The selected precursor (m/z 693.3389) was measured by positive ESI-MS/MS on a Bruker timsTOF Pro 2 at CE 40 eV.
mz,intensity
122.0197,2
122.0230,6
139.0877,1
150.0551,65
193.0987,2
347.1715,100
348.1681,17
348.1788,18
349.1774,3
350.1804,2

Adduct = [2M+H]+
Formula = C17H22N4O4
Smiles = CCOc1ccc(C(=O)N2CCOC(c3nnc(C(C)C)o3)C2)cn1
